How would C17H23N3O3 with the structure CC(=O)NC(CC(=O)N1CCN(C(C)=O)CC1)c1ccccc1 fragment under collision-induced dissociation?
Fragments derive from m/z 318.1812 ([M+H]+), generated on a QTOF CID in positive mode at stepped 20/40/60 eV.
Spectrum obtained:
77.0393;6 C6H5+
79.0548;5 C6H7+
87.0924;5 C4H11N2+
103.0549;39 C8H7+
106.0657;69 C7H8N+
113.0714;26 C5H9N2O+
129.1027;14 C6H13N2O+
131.0497;100 C9H7O+
148.0763;51 C9H10NO+
155.0821;4 C7H11N2O2+
190.0866;44 C11H12NO2+
259.1450;13 C15H19N2O2+
318.1816;6 C17H24N3O3+
